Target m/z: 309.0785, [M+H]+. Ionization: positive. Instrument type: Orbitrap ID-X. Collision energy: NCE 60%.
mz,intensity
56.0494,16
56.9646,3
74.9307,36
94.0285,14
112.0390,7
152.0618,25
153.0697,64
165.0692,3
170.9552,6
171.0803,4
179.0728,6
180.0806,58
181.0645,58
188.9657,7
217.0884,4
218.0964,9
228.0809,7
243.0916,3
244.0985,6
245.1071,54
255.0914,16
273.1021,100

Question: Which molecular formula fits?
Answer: C18H13ClN2O
Question: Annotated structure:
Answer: c1cccc(-c2ccc(C(=O)Nc3cccnc3Cl)cc2)c1
